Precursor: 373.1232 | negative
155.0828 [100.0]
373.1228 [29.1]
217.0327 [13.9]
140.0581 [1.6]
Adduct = [M-H]-
Neutral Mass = 374.1300
Formula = C19H22N2O4S
Fragments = 217.0327 C12H9O2S-, 155.0828 C7H11N2O2-
Smiles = CCCNC(=O)C(C)NC(=O)c1ccc(-c2ccc3c(c2)OCCO3)s1
Instrument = Bruker timsTOF Pro 2
Collision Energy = 20 eV
Ccs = 201.1
